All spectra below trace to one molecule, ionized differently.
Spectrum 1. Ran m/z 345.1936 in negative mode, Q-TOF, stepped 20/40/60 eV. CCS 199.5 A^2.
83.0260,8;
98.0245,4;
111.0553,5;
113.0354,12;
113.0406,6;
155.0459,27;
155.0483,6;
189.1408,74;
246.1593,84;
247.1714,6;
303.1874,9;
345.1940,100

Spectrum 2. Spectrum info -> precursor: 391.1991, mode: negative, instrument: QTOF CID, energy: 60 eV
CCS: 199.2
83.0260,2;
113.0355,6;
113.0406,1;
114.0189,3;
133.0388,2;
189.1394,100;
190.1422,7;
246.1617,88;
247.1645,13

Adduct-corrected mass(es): 346.2009 from 345.1936 as [M-H]-, 346.2009 from 391.1991 as [M+HCOO]-.
1. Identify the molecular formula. C18H26N4O3
2. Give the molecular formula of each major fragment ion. from the [M-H]- precursor, 246.1593 C14H20N3O-, 189.1408 C12H17N2-, 155.0459 C6H7N2O3-, 113.0354 C4H5N2O2-, 83.0260 C3H3N2O-
3. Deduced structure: CC(=O)NCC(=O)NCC(=O)Nc1cccc(N2CCCCCC2)c1
